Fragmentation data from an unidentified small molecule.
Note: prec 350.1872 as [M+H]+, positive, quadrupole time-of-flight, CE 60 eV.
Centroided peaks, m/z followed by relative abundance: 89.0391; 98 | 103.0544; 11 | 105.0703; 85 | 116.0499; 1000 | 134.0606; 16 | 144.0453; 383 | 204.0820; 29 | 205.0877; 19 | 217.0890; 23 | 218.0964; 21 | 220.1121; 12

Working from [M+H]+: M = 350.1872 - 1.0073 = 349.1799 Da.
Exam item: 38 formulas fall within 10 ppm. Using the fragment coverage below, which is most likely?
C21H23N3O2 +2.6 ppm, 100%
C14H20FN9O +7.0 ppm, 100%
C18H27N3O2S -7.1 ppm, 98%
Tied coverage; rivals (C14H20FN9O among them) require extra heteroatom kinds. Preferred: C21H23N3O2, +2.6 ppm, RDBE 12.
Consistent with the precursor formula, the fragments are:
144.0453 C9H6NO+, loss of C12H18N2O
116.0499 C8H6N+, loss of C13H18N2O2
105.0703 C8H9+, loss of C13H15N3O2
89.0391 C7H5+, loss of C14H19N3O2
Spectrum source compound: O=C(NCc1ccccc1CN1CCC(O)C1)c1cccc2[nH]ccc12, C21H23N3O2.
